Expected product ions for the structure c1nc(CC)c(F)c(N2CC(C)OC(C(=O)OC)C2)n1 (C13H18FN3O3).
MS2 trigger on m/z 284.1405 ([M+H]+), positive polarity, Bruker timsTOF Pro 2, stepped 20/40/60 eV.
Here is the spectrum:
**dominant [> 30 %]** 284.142 [C13H19FN3O3+]
**intermediate [5–30 %]** 112.044 [C5H5FN2+], 127.064, 139.057, 141.072, 154.078 [C7H9FN3+], 155.094
**minor [≤ 5 %]** 125.052 [C6H6FN2+], 126.059 [C6H7FN2+], 140.075, 142.078 [C6H9FN3+], 151.057, 166.078 [C8H9FN3+], 167.070, 182.109 [C9H13FN3+], 194.073 [C9H9FN3O+]
